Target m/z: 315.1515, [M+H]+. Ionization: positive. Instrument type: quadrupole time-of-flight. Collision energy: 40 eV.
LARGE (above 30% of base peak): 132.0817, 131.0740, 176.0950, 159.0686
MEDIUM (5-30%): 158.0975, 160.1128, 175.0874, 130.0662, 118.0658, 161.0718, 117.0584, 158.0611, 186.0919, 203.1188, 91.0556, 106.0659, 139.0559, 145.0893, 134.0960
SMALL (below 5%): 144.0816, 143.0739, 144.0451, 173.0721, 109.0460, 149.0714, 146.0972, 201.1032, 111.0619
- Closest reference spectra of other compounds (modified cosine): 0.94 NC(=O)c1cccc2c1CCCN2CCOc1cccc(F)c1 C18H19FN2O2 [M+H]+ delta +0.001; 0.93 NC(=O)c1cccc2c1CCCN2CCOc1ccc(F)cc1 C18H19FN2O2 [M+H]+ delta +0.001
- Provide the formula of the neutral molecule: C18H19FN2O2
- Assigned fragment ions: 186.0919 C12H12NO+, 139.0559 C8H8FO+, 134.0960 C9H12N+
- Unsaturation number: 10
- Please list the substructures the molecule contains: amide; aniline nitrogen; benzene ring; aryl fluoride
- Enter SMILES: NC(=O)c1cccc2c1CCCN2CCOc1ccccc1F
